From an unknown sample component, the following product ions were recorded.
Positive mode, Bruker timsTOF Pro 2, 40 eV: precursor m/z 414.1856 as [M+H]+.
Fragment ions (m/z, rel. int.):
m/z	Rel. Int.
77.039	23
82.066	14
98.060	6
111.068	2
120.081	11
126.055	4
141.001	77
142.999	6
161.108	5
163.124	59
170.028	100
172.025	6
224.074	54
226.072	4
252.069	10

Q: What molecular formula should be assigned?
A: C22H27N3O3S
Q: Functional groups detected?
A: amide; aniline nitrogen; sulfonamide; benzene ring; piperidine; piperazine
Q: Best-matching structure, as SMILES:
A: O=C(C1CCN(S(=O)(=O)c2ccccc2)CC1)N1CCN(c2ccccc2)CC1
